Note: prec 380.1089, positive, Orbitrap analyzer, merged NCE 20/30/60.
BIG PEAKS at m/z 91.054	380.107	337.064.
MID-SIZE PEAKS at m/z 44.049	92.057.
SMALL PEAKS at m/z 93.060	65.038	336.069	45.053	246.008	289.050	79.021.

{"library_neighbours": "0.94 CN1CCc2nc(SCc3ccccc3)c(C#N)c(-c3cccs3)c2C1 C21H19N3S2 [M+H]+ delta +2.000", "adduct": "[M+H-H2O]+", "candidate_formulas": "C17H23N3O4S2 (-2.0 ppm), C17H26ClF2NOS2 (+2.4 ppm), C16H21FN5O2PS (-4.0 ppm), C17H27Cl2FNO2P (-4.7 ppm); 79 CHNOPSFCl formulas within 5 ppm", "formula": "C17H23N3O4S2", "fragments": "91.054 C7H7+; 44.049 C2H6N+", "smiles": "CCS(=O)(=O)c1nnc(NC(=O)C(C)Oc2cc(C)ccc2C(C)C)s1", "name": "N-[5-(ethylsulfonyl)-1,3,4-thiadiazol-2-yl]-2-[5-methyl-2-(propan-2-yl)phenoxy]propanamide"}
